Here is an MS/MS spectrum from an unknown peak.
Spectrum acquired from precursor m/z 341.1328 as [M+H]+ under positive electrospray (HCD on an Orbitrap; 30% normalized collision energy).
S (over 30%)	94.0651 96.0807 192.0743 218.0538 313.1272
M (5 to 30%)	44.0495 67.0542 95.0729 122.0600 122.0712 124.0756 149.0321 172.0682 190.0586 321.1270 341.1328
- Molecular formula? C14H15F3N6O
- Structure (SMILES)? O=C(C1CCc2n[nH]nc2C1)N1CCn2c(cnc2C(F)(F)F)C1
